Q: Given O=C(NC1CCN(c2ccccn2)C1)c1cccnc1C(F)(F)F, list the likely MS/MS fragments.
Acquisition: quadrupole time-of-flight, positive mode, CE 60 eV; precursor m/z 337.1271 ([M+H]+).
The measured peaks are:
76.0181:34 78.0339:525 80.0495:32 95.0607:47 96.0245:256 105.0450:28 107.0608:254 118.0654:56 119.0611:128 130.0656:40 131.0606:168 132.0685:209 145.0764:95 146.0219:999 147.0922:124 174.0167:208
Collision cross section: 168.7
